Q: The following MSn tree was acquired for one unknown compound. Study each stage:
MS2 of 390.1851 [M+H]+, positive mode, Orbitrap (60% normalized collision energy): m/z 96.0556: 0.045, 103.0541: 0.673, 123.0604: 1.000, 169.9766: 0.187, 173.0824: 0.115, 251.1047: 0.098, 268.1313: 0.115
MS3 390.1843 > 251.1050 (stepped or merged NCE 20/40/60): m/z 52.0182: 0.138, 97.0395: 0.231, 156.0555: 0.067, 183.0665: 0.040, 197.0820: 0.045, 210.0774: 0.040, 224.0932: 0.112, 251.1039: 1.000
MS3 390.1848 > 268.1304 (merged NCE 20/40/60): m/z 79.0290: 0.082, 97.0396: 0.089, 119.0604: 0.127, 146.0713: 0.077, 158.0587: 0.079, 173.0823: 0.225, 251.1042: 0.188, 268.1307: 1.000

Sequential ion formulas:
C21H21FN7+ -(C8H10FN)-> C13H11N6+
C21H21FN7+ -(C8H7F)-> C13H14N7+
Question: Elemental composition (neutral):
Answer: C21H20FN7
Question: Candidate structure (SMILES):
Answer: c1nccnc1Nc1cc(-c2cnn(C)c2)cc(NC(C)c2ccc(F)cc2)n1
Question: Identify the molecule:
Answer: ilginatinib
